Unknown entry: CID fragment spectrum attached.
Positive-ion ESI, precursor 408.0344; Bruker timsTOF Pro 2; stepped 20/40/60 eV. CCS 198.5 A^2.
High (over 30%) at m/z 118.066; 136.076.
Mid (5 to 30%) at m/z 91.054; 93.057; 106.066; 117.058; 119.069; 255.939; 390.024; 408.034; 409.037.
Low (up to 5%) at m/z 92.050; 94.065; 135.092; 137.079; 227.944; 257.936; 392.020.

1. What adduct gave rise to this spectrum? [M+H]+
2. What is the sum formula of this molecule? C18H15Cl2N3O2S
3. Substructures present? amide, alcohol, benzene ring, pyridine, thiazole, aryl chloride
4. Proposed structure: O=C(NC(CO)Cc1ccccn1)c1csc(-c2ccc(Cl)c(Cl)c2)n1
5. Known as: 2-(3,4-dichlorophenyl)-N-[1-hydroxy-3-(pyridin-2-yl)propan-2-yl]-1,3-thiazole-4-carboxamide
